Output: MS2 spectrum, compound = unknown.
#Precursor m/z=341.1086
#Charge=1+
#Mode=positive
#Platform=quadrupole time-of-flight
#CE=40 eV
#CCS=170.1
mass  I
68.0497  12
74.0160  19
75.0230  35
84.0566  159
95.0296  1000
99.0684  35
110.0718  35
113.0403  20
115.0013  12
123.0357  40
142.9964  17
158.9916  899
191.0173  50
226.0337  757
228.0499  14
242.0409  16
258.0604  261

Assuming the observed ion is [M+H]+, M is 341.1086 - 1.0073 = 340.1013 Da.
Taking C14H17FN4O3S from the 90 candidates at 10 ppm (+2.3 ppm error, RDBE 8).
Fragment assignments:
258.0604 C11H13FNO3S+, loss of C3H5N3
226.0337 C10H9FNO2S+, loss of C4H9N3O
158.9916 C6H4FO2S+, loss of C8H14N4O
95.0296 C6H4F+, loss of C8H14N4O3S
84.0566 C3H6N3+, loss of C11H12FNO3S
Bond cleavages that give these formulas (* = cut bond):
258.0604 *C1CC(OC)CN1S(=O)(=O)c1cccc(F)c1
226.0337 *C1CC(*)N(S(=O)(=O)c2cccc(F)c2)C1
158.9916 *S(=O)(=O)c1cccc(F)c1
95.0296 *c1cccc(F)c1
The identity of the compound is COC1CC(c2nncn2C)N(S(=O)(=O)c2cccc(F)c2)C1, formula C14H17FN4O3S.
